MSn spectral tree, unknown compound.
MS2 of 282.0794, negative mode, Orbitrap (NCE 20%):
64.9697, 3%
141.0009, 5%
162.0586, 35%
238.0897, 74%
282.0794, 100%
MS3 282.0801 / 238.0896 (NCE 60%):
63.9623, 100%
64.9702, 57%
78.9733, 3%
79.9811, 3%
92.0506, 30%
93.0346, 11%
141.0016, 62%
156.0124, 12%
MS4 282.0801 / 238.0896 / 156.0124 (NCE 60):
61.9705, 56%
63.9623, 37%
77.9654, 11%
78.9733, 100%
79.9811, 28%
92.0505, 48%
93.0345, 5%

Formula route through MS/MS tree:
C13H16NO4S-, minus CO2 gives C12H16NO2S-, minus C6H10 gives C6H6NO2S-
Q: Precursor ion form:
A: [M-H]-
Q: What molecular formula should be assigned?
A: C13H17NO4S
Q: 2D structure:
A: O=C(O)c1cccc(S(=O)(=O)N2CCCCCC2)c1
Q: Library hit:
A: 3-(azepan-1-ylsulfonyl)benzoic acid
